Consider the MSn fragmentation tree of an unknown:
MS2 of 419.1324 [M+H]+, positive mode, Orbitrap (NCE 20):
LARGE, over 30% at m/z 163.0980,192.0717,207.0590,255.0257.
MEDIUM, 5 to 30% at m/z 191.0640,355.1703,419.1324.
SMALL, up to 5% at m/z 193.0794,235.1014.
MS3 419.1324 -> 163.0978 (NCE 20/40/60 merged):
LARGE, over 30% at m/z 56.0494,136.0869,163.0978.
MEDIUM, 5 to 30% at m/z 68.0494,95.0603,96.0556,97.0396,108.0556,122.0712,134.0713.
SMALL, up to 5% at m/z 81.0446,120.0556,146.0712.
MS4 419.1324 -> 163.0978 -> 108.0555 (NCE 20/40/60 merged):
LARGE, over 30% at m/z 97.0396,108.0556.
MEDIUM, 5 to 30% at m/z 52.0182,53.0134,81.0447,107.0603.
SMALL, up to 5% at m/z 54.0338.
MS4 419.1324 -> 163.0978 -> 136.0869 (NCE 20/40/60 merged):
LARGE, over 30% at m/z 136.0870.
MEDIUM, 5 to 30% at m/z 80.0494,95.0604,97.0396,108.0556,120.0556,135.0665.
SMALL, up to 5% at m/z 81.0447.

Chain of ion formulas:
C18H23N6O2S2+ -(C10H12N2O2S2)-> C8H11N4+ -(C3H5N)-> C5H6N3+
C18H23N6O2S2+ -(C10H12N2O2S2)-> C8H11N4+ -(CHN)-> C7H10N3+
FORMULA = C18H22N6O2S2
NAME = 2-(4-{[1,2-dimethyl-5-(4-methyl-1,3-thiazol-2-yl)-1H-pyrrol-3-yl]sulfonyl}piperazin-1-yl)pyrimidine
SMILES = Cc1csc(-c2cc(S(=O)(=O)N3CCN(c4ncccn4)CC3)c(C)n2C)n1
